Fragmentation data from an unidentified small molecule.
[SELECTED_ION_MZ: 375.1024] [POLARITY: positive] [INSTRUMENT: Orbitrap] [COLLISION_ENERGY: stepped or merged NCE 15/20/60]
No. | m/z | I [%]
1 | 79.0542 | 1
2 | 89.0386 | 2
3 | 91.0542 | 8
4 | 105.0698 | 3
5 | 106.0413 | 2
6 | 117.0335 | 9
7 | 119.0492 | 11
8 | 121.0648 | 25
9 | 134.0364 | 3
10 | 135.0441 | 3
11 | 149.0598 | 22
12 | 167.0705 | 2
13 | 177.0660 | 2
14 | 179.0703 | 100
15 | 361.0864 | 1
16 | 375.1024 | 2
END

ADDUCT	[M+H]+
NEUTRAL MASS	374.0936
PRECURSOR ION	C18H19N2O5S+
FRAGMENTS	179.0703 C10H11O3+; 149.0598 C9H9O2+; 121.0648 C8H9O+; 119.0492 C8H7O+; 117.0335 C8H5O+; 105.0698 C8H9+; 91.0542 C7H7+
DIAGNOSTIC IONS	135.0441 = methylenedioxybenzyl or methoxybenzoyl; 91.0542 = benzyl/tropylium
FORMULA	C18H18N2O5S
RDBE	11
GROUPS	ester, methoxy, aniline nitrogen, sulfonamide, benzene ring
SMILES	COC(=O)c1ccc(OC)c(CN2C=NS(=O)(=O)c3ccc(C)cc32)c1
